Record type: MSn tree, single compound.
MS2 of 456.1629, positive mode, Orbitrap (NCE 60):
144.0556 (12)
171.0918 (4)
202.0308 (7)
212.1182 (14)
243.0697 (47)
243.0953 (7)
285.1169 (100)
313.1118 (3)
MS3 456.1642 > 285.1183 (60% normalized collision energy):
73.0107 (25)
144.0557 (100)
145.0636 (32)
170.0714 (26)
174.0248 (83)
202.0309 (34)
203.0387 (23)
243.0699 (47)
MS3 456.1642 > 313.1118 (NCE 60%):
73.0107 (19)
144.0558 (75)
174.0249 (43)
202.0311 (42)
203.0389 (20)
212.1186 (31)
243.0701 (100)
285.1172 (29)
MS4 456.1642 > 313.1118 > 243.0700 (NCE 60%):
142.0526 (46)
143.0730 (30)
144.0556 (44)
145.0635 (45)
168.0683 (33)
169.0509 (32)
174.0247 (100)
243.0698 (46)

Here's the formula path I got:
C21H26N7OS2+ -(C6H9N3OS)-> C15H17N4S+
C21H26N7OS2+ -(C5H9N3S)-> C16H17N4OS+ -(C4H6O)-> C12H11N4S+
ADDUCT: [M+H]+
FORMULA: C21H25N7OS2
SMILES: CCCc1nnc(NC(=O)C(CC)Sc2nnc3c4ccccc4n(CCC)c3n2)s1
